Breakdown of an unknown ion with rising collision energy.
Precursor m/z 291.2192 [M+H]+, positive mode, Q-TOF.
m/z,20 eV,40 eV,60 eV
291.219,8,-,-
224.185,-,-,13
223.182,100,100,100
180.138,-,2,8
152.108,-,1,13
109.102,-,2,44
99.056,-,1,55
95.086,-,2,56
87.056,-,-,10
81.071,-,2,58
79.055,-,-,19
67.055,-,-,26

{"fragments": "223.182 C13H23N2O+; 152.108 C9H14NO+; 109.102 C8H13+; 99.056 C4H7N2O+; 95.086 C7H11+; 87.056 C3H7N2O+; 81.071 C6H9+; 79.055 C6H7+", "formula": "C16H26N4O", "smiles": "O=C(NCCn1ccnc1)N1CCC2(CCCCC2)CC1"}
